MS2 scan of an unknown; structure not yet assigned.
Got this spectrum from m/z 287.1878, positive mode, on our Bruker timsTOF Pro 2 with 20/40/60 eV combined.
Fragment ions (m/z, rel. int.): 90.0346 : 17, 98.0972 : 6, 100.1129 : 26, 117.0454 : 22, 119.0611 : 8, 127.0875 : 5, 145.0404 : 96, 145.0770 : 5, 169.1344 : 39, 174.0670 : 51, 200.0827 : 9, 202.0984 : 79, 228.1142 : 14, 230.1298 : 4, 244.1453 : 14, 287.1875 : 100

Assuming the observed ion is [M+H]+, M is 287.1878 - 1.0073 = 286.1805 Da.
Q: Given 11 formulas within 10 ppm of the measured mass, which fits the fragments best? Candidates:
C13H23FN4O2 +0.1 ppm, 19%
C14H27N2O2P -1.7 ppm, 24%
C8H24ClFN8 +3.1 ppm, 74%
C16H22N4O +4.1 ppm, 100%
C16H22N4O accounts for m/z 169.1344 as C9H17N2O+, something the runner-up C8H24ClFN8 cannot do.
C16H22N4O was retained as the molecular formula: +4.1 ppm, RDBE 8, best fragment agreement.
The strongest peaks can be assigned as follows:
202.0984 C11H12N3O+, loss of C5H11N
174.0670 C9H8N3O+, loss of C7H15N
169.1344 C9H17N2O+, loss of C7H6N2
145.0404 C8H5N2O+, loss of C8H18N2
100.1129 C6H14N+, loss of C10H9N3O
Result: 2-(4-propyl-1,4-diazepane-1-carbonyl)-1H-1,3-benzodiazole | C16H22N4O | CCCN1CCCN(C(=O)c2nc3ccccc3[nH]2)CC1
